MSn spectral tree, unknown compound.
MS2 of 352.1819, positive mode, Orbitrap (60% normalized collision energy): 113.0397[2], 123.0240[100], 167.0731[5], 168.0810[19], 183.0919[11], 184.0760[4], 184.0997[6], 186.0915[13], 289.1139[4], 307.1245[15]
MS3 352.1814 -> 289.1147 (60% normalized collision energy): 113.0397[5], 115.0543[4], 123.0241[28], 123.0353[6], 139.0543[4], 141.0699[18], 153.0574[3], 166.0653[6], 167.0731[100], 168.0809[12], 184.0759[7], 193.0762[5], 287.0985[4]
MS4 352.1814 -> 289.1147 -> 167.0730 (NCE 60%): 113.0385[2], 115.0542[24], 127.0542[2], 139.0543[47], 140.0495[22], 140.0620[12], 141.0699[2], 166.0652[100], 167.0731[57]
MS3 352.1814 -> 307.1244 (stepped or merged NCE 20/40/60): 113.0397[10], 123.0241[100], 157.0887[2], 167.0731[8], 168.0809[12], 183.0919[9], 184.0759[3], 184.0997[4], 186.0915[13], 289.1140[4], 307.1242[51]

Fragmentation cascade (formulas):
C21H23FN3O+ -(C2H9NO)-> C19H14FN2+ -(C7H5FN)-> C12H9N+
C21H23FN3O+ -(C2H7N)-> C19H16FN2O+
adduct: [M+H]+
formula: C21H22FN3O
class: Organoheterocyclic compounds > Indoles and derivatives > Carbazoles
smiles: c1cc(C(=O)Nc2ccc3[nH]c4c(c3c2)CC(N(C)C)CC4)ccc1F
